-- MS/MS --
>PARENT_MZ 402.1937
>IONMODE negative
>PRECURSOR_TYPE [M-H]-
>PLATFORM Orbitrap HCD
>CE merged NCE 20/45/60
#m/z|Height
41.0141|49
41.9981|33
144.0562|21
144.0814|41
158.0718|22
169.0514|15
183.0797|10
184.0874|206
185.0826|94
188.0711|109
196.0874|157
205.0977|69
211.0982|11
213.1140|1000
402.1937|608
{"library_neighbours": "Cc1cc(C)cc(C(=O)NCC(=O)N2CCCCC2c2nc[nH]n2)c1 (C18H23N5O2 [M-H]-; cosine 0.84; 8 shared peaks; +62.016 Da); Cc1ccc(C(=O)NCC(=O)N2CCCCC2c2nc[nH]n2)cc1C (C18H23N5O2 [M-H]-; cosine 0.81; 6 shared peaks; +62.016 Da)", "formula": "C23H25N5O2", "fragments": "213.1140 C12H13N4-, 196.0874 C12H10N3-, 188.0711 C11H10NO2-, 185.0826 C10H9N4-, 184.0874 C11H10N3-", "diagnostic_ions": "41.9981 = cyanate", "smiles": "Cc1cc(C)cc(C(=O)NCC(=O)N2CCCC2c2nc(-c3ccccc3)n[nH]2)c1"}
